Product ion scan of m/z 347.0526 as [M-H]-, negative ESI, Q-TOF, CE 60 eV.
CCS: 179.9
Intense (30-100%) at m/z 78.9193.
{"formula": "C15H17BrN4O", "smiles": "O=C(NCc1nnc[nH]1)C1(c2cccc(Br)c2)CCCC1"}
